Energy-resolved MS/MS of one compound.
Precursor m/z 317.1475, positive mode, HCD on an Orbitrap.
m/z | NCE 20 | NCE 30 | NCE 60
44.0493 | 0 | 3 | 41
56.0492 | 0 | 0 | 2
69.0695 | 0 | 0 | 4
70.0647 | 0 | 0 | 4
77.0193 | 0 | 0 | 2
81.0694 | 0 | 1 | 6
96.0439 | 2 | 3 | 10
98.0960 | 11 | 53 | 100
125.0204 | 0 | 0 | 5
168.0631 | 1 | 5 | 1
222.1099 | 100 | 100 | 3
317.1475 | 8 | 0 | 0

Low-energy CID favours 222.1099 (C10H15F3NO+), whereas high-energy CID favours 98.0960 (C6H12N+).
{"adduct": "[M+H]+", "formula": "C15H19F3N2O2", "smiles": "O=C(CCC(F)(F)F)N1CCCC(COc2ccncc2)C1"}
